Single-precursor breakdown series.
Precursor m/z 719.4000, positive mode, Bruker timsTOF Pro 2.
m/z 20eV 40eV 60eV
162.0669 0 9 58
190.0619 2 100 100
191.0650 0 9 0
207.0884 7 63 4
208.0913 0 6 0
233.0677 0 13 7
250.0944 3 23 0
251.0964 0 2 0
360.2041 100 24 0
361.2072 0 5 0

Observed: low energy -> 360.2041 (C18H26N5O3+) base peak; high energy -> 190.0619 (C9H8N3O2+) base peak.
- Selected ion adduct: [2M+H]+
- Deduce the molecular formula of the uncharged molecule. C18H25N5O3
- Canonical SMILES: Cc1nn(CC(=O)NC(=O)NC2CCCC(C)C2C)c(=O)c(C#N)c1C
